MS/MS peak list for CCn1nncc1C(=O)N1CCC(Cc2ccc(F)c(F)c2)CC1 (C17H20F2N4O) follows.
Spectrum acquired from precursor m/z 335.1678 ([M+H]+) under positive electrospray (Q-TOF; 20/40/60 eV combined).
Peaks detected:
70.030  44, 82.066  56, 127.036  234, 135.092  24, 153.052  31, 165.051  26, 167.067  23, 210.109  276, 335.169  999
